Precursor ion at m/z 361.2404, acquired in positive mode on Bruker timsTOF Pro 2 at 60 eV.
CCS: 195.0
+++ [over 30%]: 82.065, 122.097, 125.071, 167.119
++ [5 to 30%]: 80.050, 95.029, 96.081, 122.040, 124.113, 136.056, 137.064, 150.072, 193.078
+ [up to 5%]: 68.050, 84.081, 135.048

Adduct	[M+H]+
Formula	C20H29FN4O
Groups	tertiary amine, aniline nitrogen, urea, benzene ring, piperidine, pyrrolidine, aryl fluoride
Smiles	O=C(NCC1CCN(C2CC2)C1)N1CCC(Nc2ccc(F)cc2)CC1
